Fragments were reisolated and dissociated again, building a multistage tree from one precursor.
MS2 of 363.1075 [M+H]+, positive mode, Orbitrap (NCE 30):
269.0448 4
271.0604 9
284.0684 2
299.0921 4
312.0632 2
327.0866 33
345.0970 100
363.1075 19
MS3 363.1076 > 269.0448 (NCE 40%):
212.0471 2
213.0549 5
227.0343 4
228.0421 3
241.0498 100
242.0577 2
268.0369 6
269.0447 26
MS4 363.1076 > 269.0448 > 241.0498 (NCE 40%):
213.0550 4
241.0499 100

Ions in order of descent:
C18H19O8+ -(C3H10O3)-> C15H9O5+ -(CO)-> C14H9O4+
Based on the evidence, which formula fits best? C18H18O8
What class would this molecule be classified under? 1-benzopyrans
What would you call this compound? Secosterigmatocystin
Which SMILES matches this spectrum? COc1cc(O)c(C(CO)C(O)CO)c2oc3cccc(O)c3c(=O)c12
